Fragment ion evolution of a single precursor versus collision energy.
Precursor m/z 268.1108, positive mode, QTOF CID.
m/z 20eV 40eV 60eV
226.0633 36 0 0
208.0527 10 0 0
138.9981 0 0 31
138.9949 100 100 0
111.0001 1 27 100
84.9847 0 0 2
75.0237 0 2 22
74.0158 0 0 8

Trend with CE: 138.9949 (C7H4ClO+) dominant early, 111.0001 (C6H4Cl+) dominant late.
1. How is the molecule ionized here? [M+H]+
2. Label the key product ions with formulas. 226.0633 C11H13ClNO2+; 138.9949 C7H4ClO+; 111.0001 C6H4Cl+; 75.0237 C6H3+
3. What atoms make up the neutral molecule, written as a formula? C14H18ClNO2
4. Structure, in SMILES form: CC(C)OC1CC(NC(=O)c2ccccc2Cl)C1
